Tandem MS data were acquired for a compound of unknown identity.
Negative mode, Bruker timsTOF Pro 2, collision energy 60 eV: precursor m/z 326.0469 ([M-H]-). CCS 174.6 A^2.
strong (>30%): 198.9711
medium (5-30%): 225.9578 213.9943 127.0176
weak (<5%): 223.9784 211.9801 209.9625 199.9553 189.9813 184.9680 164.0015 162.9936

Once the [M-H]- adduct is accounted for, M = 326.0469 + 1.0073 = 327.0542 Da.
Searched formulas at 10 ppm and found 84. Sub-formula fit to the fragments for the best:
C10H18NO7PS +0.1 ppm, 100%
C14H15Cl2N3O2 +0.1 ppm, 100%
C13H15ClN3O3P +0.7 ppm, 100%
Rather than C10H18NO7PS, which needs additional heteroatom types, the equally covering C14H15Cl2N3O2 is selected (+0.1 ppm, RDBE 8).
Key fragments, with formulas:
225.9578 C8H2Cl2N3O-, loss of C6H12O
213.9943 C8H6Cl2N3-, loss of C6H8O2
189.9813 C8HClN3O-, loss of C6H13ClO
Fragmentation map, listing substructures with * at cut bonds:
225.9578 *C(=O)Nc1nc2cc(Cl)c(Cl)cc2n1*
213.9943 *Nc1nc2cc(Cl)c(Cl)cc2n1C
Assigned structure CC1CCOC1C(=O)Nc1nc2cc(Cl)c(Cl)cc2n1C; molecular formula C14H15Cl2N3O2.
Because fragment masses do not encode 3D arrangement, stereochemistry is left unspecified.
